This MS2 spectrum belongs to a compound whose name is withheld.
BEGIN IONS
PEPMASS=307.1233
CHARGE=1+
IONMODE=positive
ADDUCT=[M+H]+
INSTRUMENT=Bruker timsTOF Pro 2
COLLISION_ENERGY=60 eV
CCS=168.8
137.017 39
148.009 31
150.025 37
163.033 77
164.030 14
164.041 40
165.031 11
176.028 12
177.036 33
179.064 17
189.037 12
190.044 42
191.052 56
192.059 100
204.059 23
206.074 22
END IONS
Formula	C14H18N4O2S
Name	4-{6-ethylthieno[2,3-d]pyrimidin-4-yl}-N-methylmorpholine-2-carboxamide
Smiles	CCc1cc2c(N3CCOC(C(=O)NC)C3)ncnc2s1
